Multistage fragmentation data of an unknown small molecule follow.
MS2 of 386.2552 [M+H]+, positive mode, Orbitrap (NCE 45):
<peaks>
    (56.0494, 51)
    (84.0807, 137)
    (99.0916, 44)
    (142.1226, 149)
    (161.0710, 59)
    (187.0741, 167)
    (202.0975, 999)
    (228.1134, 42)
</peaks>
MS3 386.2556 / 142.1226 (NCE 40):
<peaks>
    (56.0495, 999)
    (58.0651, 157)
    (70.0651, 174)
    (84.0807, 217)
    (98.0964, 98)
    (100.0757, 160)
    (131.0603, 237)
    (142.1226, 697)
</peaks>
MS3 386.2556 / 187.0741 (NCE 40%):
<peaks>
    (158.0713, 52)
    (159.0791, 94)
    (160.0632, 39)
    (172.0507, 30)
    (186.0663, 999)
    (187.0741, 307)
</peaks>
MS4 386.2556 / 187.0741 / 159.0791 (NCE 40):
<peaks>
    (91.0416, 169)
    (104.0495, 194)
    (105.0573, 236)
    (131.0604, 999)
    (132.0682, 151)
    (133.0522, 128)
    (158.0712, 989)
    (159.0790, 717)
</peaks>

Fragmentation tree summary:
C21H32N5O2+, minus C13H16N4O gives C8H16NO+
C21H32N5O2+, minus C11H23N2O gives C10H9N3O+, minus CO gives C9H9N3+
formula	C21H31N5O2
smiles	COc1cccc2ncnc(N3CCN(CC4CN(C(C)C)CCO4)CC3)c12
